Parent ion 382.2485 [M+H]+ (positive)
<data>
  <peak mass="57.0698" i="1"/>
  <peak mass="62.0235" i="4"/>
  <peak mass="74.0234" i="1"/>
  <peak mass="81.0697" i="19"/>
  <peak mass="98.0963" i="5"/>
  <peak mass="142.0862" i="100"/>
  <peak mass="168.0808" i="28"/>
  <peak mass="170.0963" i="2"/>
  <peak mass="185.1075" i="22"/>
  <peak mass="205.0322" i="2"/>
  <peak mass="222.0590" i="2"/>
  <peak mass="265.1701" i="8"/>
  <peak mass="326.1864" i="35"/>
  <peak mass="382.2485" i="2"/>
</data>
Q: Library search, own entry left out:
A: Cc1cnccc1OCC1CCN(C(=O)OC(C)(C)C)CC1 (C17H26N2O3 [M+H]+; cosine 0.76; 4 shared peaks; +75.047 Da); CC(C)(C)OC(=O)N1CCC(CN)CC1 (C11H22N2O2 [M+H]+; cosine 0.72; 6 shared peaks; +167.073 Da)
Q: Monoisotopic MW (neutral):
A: 381.2416
Q: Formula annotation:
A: C23H31N3O2
Q: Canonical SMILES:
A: N(C(=O)OC(C)(C)C)C1CCC(NCc2cccc(-c3ccncc3)c2)CC1
Q: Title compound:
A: tert-Butyl ((1r,4r)-4-((3-(pyridin-4-yl)benzyl)amino)cyclohexyl)carbamate
Q: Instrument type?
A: Orbitrap ID-X
Q: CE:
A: NCE 30
